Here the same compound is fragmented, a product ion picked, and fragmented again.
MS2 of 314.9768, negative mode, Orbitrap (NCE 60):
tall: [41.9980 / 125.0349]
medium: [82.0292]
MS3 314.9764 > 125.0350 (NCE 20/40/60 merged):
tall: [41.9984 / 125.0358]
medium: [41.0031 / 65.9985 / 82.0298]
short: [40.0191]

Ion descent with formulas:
C12H9Cl2N2O2S- -(C7H4Cl2S)-> C5H5N2O2-
1. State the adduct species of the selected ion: [M-H]-
2. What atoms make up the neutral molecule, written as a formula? C12H10Cl2N2O2S
3. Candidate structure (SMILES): O=c1cc(CSCc2ccc(Cl)c(Cl)c2)[nH]c(=O)[nH]1
